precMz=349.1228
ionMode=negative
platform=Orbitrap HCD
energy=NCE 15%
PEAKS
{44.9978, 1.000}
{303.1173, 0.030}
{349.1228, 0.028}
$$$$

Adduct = [M+HCOO]-
Formula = C16H20N2O2S
Fragments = 303.1173 C16H19N2O2S-
Smiles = O=C(NCc1cc2ccccc2s1)NC1CCCC(O)C1
